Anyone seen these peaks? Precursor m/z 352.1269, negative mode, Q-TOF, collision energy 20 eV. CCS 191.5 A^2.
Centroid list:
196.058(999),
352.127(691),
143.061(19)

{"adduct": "[M-H]-", "candidate_formulas": "C12H19ClF3N7 (-0.2 ppm), C20H17F2N3O (+0.6 ppm), C15H23N5OS2 (-0.6 ppm), C8H20F4N7O2P (-3.0 ppm); 67 CHNOPSFCl formulas within 10 ppm", "formula": "C20H17F2N3O", "precursor_ion": "C20H16F2N3O-", "smiles": "O=C(NCc1ncc(-c2ccccc2)[nH]1)C1CC1c1ccc(F)c(F)c1"}
